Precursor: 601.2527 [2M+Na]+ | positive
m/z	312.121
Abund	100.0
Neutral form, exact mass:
289.1314
Suggest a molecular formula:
C16H19NO4
Main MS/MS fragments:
312.121 C16H19NNaO4+
MS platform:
Bruker timsTOF Pro 2
Energy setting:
20 eV
Collision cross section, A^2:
250.1
